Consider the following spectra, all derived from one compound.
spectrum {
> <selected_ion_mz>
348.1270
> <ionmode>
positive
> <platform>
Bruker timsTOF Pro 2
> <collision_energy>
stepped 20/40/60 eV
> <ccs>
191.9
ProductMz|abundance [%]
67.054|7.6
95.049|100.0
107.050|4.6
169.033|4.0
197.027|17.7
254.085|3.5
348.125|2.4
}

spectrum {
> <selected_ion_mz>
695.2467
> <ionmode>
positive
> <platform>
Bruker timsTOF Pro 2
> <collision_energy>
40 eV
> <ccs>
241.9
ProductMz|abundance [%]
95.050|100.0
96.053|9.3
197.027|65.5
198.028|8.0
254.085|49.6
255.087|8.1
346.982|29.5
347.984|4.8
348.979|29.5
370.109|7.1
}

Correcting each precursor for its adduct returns 347.1197 from 348.1270 as [M+H]+; 347.1197 from 695.2467 as [2M+H]+.
State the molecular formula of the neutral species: C18H21NO4S
Major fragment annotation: from the [2M+H]+ precursor, 254.085 C12H16NO3S+; 197.027 C9H9O3S+; 95.050 C6H7O+
Proposed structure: c1(C)ccc(S(C)(=O)=O)cc1C(=O)N(C1CC1)C(C)c1ccco1
